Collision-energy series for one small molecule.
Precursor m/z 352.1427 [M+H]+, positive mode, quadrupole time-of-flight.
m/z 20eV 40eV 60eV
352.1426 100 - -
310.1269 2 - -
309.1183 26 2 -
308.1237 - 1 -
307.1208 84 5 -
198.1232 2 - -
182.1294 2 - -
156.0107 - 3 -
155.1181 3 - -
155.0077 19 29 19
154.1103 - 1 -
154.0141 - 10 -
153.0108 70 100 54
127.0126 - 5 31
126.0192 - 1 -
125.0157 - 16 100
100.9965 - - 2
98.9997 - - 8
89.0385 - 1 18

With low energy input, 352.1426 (C17H23ClN3O3+) is the prominent product ion; with high energy input, 125.0157 (C7H6Cl+) is.
{"fragments": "307.1208 C16H20ClN2O2+; 153.0108 C8H6ClO+; 125.0157 C7H6Cl+; 89.0385 C7H5+", "formula": "C17H22ClN3O3", "smiles": "Cc1cc(Cl)ccc1C(=O)N1CCN(C2(C(N)=O)CCOC2)CC1"}
